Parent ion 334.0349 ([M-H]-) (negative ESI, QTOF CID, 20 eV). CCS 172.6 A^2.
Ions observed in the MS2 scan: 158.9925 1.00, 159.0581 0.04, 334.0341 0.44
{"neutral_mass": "335.0428", "candidate_formulas": "C16H11F2NO3S (-1.8 ppm), C14H5N7O4 (+5.6 ppm), C12H7F2N7OS (+6.2 ppm); 97 CHNOPSFCl formulas within 10 ppm", "formula": "C16H11F2NO3S", "precursor_ion": "C16H10F2NO3S-", "groups": "sulfone; benzene ring; aryl fluoride", "smiles": "O=S(=O)(Cc1coc(-c2ccc(F)cc2)n1)c1ccc(F)cc1"}
